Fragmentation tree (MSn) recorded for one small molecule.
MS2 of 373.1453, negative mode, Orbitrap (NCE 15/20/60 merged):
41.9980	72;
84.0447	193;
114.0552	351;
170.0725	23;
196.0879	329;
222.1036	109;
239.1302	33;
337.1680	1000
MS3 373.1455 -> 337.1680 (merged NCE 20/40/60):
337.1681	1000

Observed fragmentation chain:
C16H23ClFN4O3- -(ClH)-> C16H22FN4O3-
{"adduct": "[M+Cl]-", "formula": "C16H23FN4O3", "smiles": "CC(C)c1nc(N2CCN(C(=O)C3CCOC3)CC2)[nH]c(=O)c1F"}
